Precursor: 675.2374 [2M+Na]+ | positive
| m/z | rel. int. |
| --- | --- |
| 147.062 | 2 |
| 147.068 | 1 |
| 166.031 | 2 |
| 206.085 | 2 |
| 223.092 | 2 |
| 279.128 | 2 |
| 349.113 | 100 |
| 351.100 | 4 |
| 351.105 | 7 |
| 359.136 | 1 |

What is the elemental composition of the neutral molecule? C14H22N4OS2. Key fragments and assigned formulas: 349.113 C14H22N4NaOS2+. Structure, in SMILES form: O=C(NCC1CCSC1)N1CCCN(c2nccs2)CC1. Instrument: Bruker timsTOF Pro 2. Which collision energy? 60 eV. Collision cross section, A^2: 235.8.
